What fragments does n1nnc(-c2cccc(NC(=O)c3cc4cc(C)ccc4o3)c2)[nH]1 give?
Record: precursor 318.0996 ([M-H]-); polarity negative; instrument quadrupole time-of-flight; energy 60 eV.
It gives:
high, above 30% of base peak | 131.0503
mid, 5-30% | 114.0337, 232.0781, 107.0507
low, below 5% | 244.0765, 218.0641, 142.0292, 217.0517, 206.1006, 218.0728, 191.0412, 103.0430, 245.0797, 244.0811, 217.0646, 144.0565
Ion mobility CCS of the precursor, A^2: 187.4
